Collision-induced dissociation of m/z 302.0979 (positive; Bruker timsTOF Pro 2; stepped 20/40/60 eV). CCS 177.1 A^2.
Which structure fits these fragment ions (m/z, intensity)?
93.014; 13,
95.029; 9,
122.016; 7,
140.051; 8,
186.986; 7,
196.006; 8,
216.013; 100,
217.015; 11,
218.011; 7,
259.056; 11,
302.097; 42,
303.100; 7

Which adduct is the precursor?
[M+H]+
Precursor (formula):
C12H17FN3O3S+
Formula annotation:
C12H16FN3O3S
What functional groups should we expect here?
amide, secondary amine, sulfonamide, benzene ring, piperazine, aryl fluoride
What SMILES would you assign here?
CNS(=O)(=O)c1cc(C(=O)N2CCNCC2)ccc1F
